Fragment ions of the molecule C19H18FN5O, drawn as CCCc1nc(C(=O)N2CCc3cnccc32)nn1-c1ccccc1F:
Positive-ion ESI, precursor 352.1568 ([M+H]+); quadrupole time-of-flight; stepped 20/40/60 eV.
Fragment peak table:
m/z 83.029 (I 14) | m/z 95.029 (I 8) [C6H4F+] | m/z 119.061 (I 8) [C7H7N2+] | m/z 123.036 (I 4) | m/z 135.036 (I 40) | m/z 163.031 (I 5) | m/z 232.089 (I 39) [C12H11FN3O+] | m/z 352.158 (I 100) [C19H19FN5O+]
CCS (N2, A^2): 190.6
